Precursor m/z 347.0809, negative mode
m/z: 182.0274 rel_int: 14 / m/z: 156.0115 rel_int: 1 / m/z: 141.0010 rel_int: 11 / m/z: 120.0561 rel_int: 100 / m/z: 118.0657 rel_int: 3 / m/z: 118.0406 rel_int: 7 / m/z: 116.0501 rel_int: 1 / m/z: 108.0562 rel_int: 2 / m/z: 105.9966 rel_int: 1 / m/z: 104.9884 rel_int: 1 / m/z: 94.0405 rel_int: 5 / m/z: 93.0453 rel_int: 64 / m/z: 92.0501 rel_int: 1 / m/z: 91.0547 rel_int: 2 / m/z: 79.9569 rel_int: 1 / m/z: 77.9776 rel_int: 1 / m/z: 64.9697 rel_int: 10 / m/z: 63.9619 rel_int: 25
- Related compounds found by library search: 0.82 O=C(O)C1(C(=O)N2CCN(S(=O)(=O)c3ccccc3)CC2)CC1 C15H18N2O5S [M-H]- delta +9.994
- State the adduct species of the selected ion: [M-H]-
- Anyone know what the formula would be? C15H16N4O4S
- Functional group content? carboxylic acid; sulfonamide; benzene ring; piperazine
- Which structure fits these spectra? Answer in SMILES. O=C(O)c1ccccc1S(=O)(=O)N1CCN(c2cnccn2)CC1
- Instrument: Orbitrap ID-X
- Energy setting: 60% (normalized)
